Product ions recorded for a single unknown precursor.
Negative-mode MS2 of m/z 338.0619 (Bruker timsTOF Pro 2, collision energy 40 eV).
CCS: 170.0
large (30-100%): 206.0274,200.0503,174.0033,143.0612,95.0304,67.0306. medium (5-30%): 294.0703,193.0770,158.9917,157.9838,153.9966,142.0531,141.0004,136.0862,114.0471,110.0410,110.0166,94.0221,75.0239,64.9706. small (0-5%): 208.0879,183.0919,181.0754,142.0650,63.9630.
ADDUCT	[M-H]-
PRECURSOR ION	C14H13FN3O4S-
FORMULA	C14H14FN3O4S
SMILES	c1(S(=O)(=O)N2CCC(n3cccn3)C2)cc(C(=O)O)ccc1F
